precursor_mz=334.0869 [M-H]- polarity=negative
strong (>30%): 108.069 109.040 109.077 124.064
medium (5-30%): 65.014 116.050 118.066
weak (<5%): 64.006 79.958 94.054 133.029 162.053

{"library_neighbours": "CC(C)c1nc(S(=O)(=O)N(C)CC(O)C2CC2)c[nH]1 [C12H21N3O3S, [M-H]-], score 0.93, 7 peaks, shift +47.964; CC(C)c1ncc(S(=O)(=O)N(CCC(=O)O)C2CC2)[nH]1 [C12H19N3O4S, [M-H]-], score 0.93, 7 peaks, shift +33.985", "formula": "C15H17N3O4S", "precursor_ion": "C15H16N3O4S-", "fragments": "118.066 C8H8N-; 116.050 C8H6N-; 109.077 C6H9N2-; 108.069 C6H8N2-; 65.014 C3HN2-", "smiles": "n1c(S(=O)(=O)N2CCc3cccc(C(=O)O)c32)c[nH]c1C(C)C", "name": "1-{[2-(propan-2-yl)-1H-imidazol-4-yl]sulfonyl}-2,3-dihydro-1H-indole-7-carboxylic acid", "instrument": "Bruker timsTOF Pro 2", "collision_energy": "60 eV", "ccs": "171.2"}
